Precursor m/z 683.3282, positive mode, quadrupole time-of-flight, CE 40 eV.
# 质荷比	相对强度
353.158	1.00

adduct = [2M+Na]+
formula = C17H22N4O3
fragments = 353.158 C17H22N4NaO3+
